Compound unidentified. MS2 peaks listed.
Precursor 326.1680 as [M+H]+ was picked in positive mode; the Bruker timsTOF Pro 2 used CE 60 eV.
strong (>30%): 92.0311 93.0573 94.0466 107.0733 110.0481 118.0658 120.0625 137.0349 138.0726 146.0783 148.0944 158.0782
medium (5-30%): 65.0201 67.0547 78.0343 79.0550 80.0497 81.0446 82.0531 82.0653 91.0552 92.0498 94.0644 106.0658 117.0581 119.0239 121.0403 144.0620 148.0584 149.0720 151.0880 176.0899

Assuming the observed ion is [M+H]+, M is 326.1680 - 1.0073 = 325.1607 Da.
Neutral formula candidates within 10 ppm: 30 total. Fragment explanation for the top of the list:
C9H21F2N9S -0.4 ppm, 90%
C16H21F2N3O2 +1.7 ppm, 100%
C9H18F3N9O +6.4 ppm, 89%
C12H17F2N9 +9.9 ppm, 94%
Only C16H21F2N3O2 explains m/z 137.0349, assigning it to C6H5N2O2+; C12H17F2N9 does not.
Looks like C16H21F2N3O2 is the answer: fragments fit, +1.7 ppm, RDBE 7.
Product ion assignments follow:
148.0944 C7H12F2N+, loss of C9H10N2O2
146.0783 C7H10F2N+, loss of C9H12N2O2
120.0625 C5H8F2N+, loss of C11H14N2O2
107.0733 C7H9N+, loss of C9H13F2N2O2
92.0311 C3H4F2N+, loss of C13H18N2O2
Putative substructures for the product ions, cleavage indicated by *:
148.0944 *C1CCN(CC(F)F)CC1
146.0783 *C1CCN(CC(F)F)CC1
Spectrum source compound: CC1CN(C(=O)C2CCN(CC(F)F)CC2)c2cccnc2O1, C16H21F2N3O2.
